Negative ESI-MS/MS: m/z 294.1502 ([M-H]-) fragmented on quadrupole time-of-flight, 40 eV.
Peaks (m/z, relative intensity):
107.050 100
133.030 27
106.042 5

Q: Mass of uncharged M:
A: 295.1572
Q: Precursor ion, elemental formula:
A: C19H20NO2-
Q: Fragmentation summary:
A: 133.030 C8H5O2-, 107.050 C7H7O-, 106.042 C7H6O-
Q: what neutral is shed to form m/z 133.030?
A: C11H15N
Q: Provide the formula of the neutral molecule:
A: C19H21NO2
Q: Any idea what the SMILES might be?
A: Cc1ccccc1C1(CNC(=O)Cc2ccccc2O)CC1
